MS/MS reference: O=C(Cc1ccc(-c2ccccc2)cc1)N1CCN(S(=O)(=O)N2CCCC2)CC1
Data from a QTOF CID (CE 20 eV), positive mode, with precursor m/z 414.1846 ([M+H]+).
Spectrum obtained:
72.0812 5 C4H10N+
149.0379 4 C4H9N2O2S+
167.0861 21 C13H11+
220.1121 100 C16H14N+
222.1090 6
386.1901 2 C21H28N3O2S+
414.1856 85 C22H28N3O3S+
